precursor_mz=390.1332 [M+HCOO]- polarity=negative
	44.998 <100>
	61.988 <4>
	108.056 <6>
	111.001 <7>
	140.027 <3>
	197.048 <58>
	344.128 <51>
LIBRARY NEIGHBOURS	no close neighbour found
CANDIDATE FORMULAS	C17H20ClN5O (-1.9 ppm), C16H24ClNO5 (+2.0 ppm), C15H24NO6P (+2.5 ppm), C10H19F4N7S (-2.6 ppm), C13H21FN5O3P (-4.7 ppm); 33 CHNOPSFCl formulas within 5 ppm
FORMULA	C17H20ClN5O
PRECURSOR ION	C18H21ClN5O3-
FRAGMENTS	344.128 C17H19ClN5O-, 197.048 C9H10ClN2O-, 111.001 C6H4Cl-
NEUTRAL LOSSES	CH2O2 (formic acid from the adduct) to 344.128
GROUPS	urea, benzene ring, aryl chloride
SMILES	Cc1ccc(N2CC(N(C)C(=O)NCc3ccc(Cl)cc3)C2)nn1
NAME	1-[(4-chlorophenyl)methyl]-3-methyl-3-[1-(6-methylpyridazin-3-yl)azetidin-3-yl]urea
INSTRUMENT	Orbitrap ID-X, MSn scans merged into one pseudo-MS2
COLLISION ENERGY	merged NCE 15/20/40/60
